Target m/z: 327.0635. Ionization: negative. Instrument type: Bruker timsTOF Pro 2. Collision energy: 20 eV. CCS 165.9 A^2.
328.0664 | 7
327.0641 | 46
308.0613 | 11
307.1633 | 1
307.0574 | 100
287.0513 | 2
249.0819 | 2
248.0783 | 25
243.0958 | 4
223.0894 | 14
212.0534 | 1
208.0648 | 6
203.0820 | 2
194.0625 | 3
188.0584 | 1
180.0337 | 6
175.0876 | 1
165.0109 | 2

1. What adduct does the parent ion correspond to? [M-H]-
2. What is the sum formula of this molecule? C11H15F3N2O4S
3. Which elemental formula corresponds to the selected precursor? C11H14F3N2O4S-
4. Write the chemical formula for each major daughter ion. 307.0574 C11H13F2N2O4S-
5. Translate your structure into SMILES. CCCN(CC(F)(F)F)C(=O)c1ccc(S(=O)(=O)NC)o1
